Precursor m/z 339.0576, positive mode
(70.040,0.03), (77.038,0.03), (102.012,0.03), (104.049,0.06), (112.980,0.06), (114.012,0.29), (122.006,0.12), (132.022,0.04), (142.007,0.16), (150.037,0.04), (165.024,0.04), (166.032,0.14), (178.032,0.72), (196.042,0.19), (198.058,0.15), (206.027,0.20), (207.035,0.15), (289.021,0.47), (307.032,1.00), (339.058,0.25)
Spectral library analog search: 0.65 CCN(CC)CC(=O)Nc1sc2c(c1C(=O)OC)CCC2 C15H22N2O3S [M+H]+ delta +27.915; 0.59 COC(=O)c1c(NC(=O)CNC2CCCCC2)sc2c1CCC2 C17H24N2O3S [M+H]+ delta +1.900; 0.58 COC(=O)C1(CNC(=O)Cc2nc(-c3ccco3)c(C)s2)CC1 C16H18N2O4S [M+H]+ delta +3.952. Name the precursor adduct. [M+H]+. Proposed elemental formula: C13H14N4O3S2. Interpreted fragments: 307.032 C12H11N4O2S2+, 289.021 C12H9N4OS2+, 178.032 C9H8NOS+. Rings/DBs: 9. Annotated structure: n1cnc(SCC(=O)Nc2sc3c(c2C(=O)OC)CCC3)[nH]1. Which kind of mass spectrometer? Orbitrap ID-X, MSn scans merged into one pseudo-MS2. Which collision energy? merged NCE 15/20/40/60.
